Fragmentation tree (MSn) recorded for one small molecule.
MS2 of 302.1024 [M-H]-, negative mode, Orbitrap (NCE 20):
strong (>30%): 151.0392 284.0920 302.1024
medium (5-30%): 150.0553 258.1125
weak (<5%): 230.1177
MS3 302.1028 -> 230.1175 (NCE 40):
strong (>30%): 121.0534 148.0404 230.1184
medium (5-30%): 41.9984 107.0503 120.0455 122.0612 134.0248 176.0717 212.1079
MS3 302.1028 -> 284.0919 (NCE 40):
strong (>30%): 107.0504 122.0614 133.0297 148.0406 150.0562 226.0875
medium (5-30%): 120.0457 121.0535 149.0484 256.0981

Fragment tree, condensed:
C16H16NO5- -(C2O3)-> C14H16NO2-
C16H16NO5- -(H2O)-> C16H14NO4-
Give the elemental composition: C16H17NO5
Propose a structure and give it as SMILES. Cc1cc2c(cc1NC(=O)C1CC=CCC1C(=O)O)OCO2
